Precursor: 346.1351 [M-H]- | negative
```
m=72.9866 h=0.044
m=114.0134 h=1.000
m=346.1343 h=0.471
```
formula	C16H21N5O2S
rdbe	9
smiles	c1cccc(C(CNC(=O)Nc2nnc(C)s2)N2CCOCC2)c1
name	3-(5-methyl-1,3,4-thiadiazol-2-yl)-1-[2-(morpholin-4-yl)-2-phenylethyl]urea
instrument	Bruker timsTOF Pro 2
collision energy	stepped 20/40/60 eV
ccs	189.4
